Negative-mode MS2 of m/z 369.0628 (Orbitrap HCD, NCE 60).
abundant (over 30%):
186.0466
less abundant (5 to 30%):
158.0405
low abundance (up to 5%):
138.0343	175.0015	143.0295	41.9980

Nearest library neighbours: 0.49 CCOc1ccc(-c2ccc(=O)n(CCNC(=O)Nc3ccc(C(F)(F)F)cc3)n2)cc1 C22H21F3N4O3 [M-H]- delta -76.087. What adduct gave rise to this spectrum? [M-H]-. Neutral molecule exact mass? 370.0700. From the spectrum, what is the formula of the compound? C18H12F2N4OS. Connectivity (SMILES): c1(F)cccc(CSc2n[nH]c(=O)c3cc(-c4ccc(F)cc4)nn23)c1.
